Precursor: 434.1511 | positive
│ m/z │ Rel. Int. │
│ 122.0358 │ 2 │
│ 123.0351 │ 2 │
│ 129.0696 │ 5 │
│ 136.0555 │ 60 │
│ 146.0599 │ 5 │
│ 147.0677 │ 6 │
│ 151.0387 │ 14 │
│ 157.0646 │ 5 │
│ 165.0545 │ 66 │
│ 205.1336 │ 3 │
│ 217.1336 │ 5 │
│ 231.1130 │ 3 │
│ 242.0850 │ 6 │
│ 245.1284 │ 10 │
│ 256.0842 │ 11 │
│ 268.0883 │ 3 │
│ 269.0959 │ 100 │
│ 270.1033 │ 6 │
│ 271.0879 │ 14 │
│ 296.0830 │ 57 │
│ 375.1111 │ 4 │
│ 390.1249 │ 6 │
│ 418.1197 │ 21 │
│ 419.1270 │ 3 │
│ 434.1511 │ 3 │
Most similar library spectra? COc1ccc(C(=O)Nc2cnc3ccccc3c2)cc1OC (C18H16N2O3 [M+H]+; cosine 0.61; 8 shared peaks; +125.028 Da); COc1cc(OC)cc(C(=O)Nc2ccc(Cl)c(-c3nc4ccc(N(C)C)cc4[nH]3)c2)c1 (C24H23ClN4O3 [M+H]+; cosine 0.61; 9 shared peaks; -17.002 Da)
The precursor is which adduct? [M+H]+
Formula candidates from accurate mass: C24H20FN3O4 (+0.1 ppm), C16H30ClF2N3O2S2 (+0.5 ppm), C17H20FN9O2S (-1.5 ppm), C16H24FN5O6S (+1.6 ppm); 102 CHNOPSFCl formulas within 5 ppm
Which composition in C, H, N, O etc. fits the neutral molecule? C24H20FN3O4
Any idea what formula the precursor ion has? C24H21FN3O4+
For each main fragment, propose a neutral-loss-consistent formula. 418.1197 C23H17FN3O4+; 390.1249 C22H17FN3O3+; 296.0830 C16H11FN3O2+; 165.0545 C9H9O3+; 151.0387 C8H7O3+
SMILES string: COc1ccc(C(=O)Nc2ccc3nc(C)n(-c4ccc(F)cc4)c(=O)c3c2)c(OC)c1
Which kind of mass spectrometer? Orbitrap ID-X
Which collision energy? NCE 60
